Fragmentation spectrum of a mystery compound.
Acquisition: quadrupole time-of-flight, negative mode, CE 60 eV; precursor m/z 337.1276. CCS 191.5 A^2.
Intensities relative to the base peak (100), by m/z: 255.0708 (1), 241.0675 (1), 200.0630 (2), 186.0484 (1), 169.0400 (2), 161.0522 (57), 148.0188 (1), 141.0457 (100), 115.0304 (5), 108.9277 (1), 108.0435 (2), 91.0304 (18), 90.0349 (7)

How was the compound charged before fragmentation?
[M-H]-
Anyone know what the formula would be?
C16H17F3N4O
Top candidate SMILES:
O=C(NCc1ccc(-n2ccnc2)c(F)c1)N1CCCC1C(F)F
